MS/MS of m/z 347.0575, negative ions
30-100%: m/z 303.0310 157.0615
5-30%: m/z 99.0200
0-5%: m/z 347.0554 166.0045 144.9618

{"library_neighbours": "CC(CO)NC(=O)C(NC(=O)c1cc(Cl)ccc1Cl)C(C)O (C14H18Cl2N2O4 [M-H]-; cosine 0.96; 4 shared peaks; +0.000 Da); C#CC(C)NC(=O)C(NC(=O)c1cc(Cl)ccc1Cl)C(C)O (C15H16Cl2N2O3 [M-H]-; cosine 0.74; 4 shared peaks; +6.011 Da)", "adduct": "[M-H]-", "candidate_formulas": "C14H18Cl2N2O4 (+1.2 ppm), C19H13N2O3P (-4.6 ppm), C10H22ClN2O5PS (-8.0 ppm), C9H14FN8O2PS (-9.9 ppm); 119 CHNOPSFCl formulas within 10 ppm", "formula": "C14H18Cl2N2O4", "fragments": "303.0310 C12H13Cl2N2O3-; 157.0615 C6H9N2O3-", "groups": "amide; alcohol; benzene ring; aryl chloride", "smiles": "CC(O)CNC(=O)C(NC(=O)c1cc(Cl)ccc1Cl)C(C)O", "instrument": "Bruker timsTOF Pro 2", "collision_energy": "20 eV", "ccs": "177.0"}
